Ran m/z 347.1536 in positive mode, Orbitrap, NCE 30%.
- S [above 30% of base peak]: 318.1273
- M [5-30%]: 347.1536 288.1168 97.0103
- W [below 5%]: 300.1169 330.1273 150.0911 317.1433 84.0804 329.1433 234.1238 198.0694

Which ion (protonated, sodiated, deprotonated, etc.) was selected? [M+H]+
Which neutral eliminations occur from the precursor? H3N (ammonia) to 330.1273
Deduce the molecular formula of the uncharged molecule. C17H22N4O2S
Does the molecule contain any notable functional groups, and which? amide; tertiary amine; thiophene; imidazole
Predicted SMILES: O=C(CN1CCc2[nH]cnc2C12CCOCC2)NCc1cccs1
